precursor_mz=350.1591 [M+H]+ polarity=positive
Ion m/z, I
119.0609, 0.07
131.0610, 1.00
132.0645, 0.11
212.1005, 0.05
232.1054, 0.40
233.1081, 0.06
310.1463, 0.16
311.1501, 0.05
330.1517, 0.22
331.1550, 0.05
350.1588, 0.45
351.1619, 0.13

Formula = C17H18F3N5
Neutral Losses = FH (hydrogen fluoride) to 330.1517
Smiles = FC(F)(F)c1cn2c(n1)CCC(CNCc1cnn3ccccc13)C2
Instrument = Bruker timsTOF Pro 2
Collision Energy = 20 eV
Ccs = 168.9
